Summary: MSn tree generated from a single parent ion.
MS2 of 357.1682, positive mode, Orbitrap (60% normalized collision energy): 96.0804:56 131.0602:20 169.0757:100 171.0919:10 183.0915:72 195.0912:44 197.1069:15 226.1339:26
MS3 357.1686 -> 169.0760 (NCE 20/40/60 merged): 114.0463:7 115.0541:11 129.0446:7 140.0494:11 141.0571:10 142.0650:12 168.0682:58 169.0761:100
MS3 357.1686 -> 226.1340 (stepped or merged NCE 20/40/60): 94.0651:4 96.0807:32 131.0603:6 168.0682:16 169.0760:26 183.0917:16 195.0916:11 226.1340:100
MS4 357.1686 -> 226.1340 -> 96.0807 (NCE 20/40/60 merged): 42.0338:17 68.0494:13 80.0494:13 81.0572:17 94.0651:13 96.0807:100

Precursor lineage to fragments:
C20H22N4NaO+ -(C9H13N2NaO)-> C11H9N2+
C20H22N4NaO+ -(C6H6NNaO)-> C14H16N3+ -(C8H6N2)-> C6H10N+
Q: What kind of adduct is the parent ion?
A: [M+Na]+
Q: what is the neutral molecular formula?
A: C20H22N4O
Q: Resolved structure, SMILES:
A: c1cnc2nc(C3CCN(Cc4cc(C5CC5)on4)CC3)ccc2c1
